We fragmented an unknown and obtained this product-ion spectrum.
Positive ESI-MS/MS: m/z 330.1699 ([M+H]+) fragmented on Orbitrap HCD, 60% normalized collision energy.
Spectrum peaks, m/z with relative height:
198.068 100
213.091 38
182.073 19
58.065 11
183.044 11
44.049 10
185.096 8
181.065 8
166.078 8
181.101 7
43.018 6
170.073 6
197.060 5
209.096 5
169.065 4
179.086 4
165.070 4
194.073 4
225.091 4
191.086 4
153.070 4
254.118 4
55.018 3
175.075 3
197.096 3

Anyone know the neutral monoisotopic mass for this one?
329.1627
Formula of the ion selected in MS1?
C19H24NO4+
Annotate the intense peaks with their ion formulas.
213.091 C14H13O2+; 198.068 C13H10O2+; 183.044 C12H7O2+; 182.073 C13H10O+; 58.065 C3H8N+
Note: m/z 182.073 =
C13H10O+
What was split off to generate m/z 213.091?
C5H11NO2
What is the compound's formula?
C19H23NO4
Index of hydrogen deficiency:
9
Class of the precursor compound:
Amaryllidaceae alkaloids
What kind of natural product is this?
Alkaloids / Tyrosine alkaloids / Amarylidaceae alkaloids
Substructures:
ester; methoxy; tertiary amine; benzene ring
Identify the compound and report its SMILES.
COc1ccc2c3c1OC1CC(OC(C)=O)C=CC31CCN(C)C2
Compound:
O-Acetylgalanthamine
